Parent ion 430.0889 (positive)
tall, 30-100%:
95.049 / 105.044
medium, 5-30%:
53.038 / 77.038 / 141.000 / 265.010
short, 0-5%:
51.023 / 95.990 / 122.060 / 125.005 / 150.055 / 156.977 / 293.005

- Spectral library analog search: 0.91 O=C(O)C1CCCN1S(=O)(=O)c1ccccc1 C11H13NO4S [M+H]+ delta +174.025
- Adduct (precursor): [M+H]+
- Determine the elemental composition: C20H19N3O4S2
- Compound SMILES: n1nc(S(=O)(=O)c2ccccc2)ccc1SCC(=O)Nc1ccc(OCC)cc1
- What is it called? 2-{[6-(BENZENESULFONYL)PYRIDAZIN-3-YL]SULFANYL}-N-(4-ETHOXYPHENYL)ACETAMIDE
- Instrument: Orbitrap ID-X
- Which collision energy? NCE 60
